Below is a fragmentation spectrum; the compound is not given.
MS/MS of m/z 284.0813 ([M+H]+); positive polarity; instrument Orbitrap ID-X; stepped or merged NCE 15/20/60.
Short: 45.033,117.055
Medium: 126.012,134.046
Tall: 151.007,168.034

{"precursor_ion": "C10H14N5O3S+", "formula": "C10H13N5O3S", "smiles": "Nc1nc(S)c2ncn(C3CC(O)C(CO)O3)c2n1"}
